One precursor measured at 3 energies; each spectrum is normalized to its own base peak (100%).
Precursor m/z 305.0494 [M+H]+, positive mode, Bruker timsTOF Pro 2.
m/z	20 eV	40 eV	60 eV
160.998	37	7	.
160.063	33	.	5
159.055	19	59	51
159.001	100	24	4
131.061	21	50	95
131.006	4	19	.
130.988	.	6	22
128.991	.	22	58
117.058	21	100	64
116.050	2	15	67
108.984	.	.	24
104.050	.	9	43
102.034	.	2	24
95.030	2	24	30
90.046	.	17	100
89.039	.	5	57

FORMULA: C15H10ClFN2O2
SMILES: N#Cc1ccc(NC(=O)COc2ccc(F)cc2Cl)cc1
NAME: 2-(2-chloro-4-fluorophenoxy)-N-(4-cyanophenyl)acetamide
